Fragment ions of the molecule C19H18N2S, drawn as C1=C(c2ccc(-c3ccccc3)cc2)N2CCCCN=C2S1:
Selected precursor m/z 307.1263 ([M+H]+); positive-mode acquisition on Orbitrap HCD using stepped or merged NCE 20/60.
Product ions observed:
178.0773 87
179.0850 18
211.0566 15
265.0789 83
307.1267 100
